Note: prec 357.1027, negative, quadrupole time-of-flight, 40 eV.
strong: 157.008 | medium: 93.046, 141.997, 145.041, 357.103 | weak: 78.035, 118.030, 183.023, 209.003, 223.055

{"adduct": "[M-H]-", "candidate_formulas": "C17H18N4O3S (0.0 ppm), C10H18N10OS2 (-1.9 ppm), C10H23N4O6PS (+6.7 ppm), C14H19ClF4N2O2 (+8.0 ppm); 101 CHNOPSFCl formulas within 10 ppm", "formula": "C17H18N4O3S", "precursor_ion": "C17H17N4O3S-", "rdbe": "11", "smiles": "O=C1CC(NS(=O)(=O)c2cccnc2)C(c2cccnc2)N1C1CC1"}
